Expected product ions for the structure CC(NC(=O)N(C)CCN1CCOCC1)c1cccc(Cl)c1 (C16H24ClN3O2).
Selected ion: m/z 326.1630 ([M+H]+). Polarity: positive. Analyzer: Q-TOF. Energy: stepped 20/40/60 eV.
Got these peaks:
MAJOR | 101.0714 [C4H9N2O+] 114.0917 [C6H12NO+] 145.1339 [C7H17N2O+] 239.0950 [C12H16ClN2O+] 326.1631 [C16H25ClN3O2+]
MODERATE | 103.0546 [C8H7+] 139.0312 [C8H8Cl+]
MINOR | 77.0389 [C6H5+]
CCS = 172.8
